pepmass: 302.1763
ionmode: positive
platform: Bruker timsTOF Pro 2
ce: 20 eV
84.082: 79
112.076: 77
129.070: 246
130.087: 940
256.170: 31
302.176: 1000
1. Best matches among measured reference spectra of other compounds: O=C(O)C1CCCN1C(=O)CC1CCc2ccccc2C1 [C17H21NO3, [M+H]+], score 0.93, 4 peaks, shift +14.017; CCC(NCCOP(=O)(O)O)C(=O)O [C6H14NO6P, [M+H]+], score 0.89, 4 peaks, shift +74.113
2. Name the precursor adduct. [M+H]+
3. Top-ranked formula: C18H23NO3
4. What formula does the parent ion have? C18H24NO3+
5. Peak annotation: 256.170 C17H22NO+, 130.087 C6H12NO2+, 129.070 C10H9+, 112.076 C6H10NO+, 84.082 C5H10N+
6. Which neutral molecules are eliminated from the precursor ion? CH2O2 (formic acid (or H2O + CO)) to 256.170
7. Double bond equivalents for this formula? 8
8. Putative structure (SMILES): c1ccc2c(c1)CCC(CC(=O)N1CCC(C)(C(=O)O)C1)C2
